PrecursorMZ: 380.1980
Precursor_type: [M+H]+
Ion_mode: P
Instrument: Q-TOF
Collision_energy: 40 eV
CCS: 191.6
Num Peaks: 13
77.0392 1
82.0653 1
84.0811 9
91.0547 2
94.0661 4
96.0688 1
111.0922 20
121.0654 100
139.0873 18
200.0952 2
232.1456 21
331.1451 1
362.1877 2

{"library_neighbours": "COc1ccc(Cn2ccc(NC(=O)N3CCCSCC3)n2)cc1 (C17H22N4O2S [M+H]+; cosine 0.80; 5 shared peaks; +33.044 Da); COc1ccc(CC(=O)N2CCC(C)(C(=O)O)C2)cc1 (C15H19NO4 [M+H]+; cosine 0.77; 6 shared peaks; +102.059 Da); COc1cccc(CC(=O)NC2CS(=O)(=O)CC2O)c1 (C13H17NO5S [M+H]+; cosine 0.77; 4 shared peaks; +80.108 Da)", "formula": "C22H25N3O3", "diagnostic_ions": "121.0654 = methoxybenzyl", "smiles": "COc1ccc(CC(=O)Nc2c(C(C)C)n(C)n(-c3ccccc3)c2=O)cc1", "name": "2-(4-methoxyphenyl)-N-[1-methyl-3-oxo-2-phenyl-5-(propan-2-yl)-2,3-dihydro-1H-pyrazol-4-yl]acetamide"}
